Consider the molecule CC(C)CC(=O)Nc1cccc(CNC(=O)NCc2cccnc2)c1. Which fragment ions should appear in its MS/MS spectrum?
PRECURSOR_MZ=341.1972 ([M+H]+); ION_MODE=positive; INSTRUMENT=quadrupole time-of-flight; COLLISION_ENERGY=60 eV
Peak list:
masses = np.array([65.039,77.039,79.055,80.050,83.050,91.055,92.050,93.058,106.066,108.081,109.077,134.061,135.056])
heights = np.array([6,14,18,18,3,11,73,55,94,8,20,3,100])
ion = ["C5H5+","C6H5+","C6H7+","C5H6N+","C5H7O+","C7H7+","C6H6N+","C6H7N+","C7H8N+","C7H10N+","C6H9N2+","C8H8NO+","C7H7N2O+"]
